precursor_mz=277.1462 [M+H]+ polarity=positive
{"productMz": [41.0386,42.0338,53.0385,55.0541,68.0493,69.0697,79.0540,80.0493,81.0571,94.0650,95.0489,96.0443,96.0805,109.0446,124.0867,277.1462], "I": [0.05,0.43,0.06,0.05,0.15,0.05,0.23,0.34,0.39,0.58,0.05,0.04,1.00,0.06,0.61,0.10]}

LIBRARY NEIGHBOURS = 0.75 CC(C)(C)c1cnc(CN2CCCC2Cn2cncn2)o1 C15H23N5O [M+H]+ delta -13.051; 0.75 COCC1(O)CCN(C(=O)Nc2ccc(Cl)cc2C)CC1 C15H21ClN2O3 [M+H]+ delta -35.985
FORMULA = C14H17FN4O
FRAGMENTS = 124.0867 C6H10N3+, 109.0446 C7H6F+, 68.0493 C4H6N+
SMILES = Fc1ccc(C)c(C(=O)NC(C)(C)c2cn(C)nn2)c1
INSTRUMENT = Orbitrap ID-X, MSn scans merged into one pseudo-MS2
COLLISION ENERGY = merged NCE 15/20/40/60
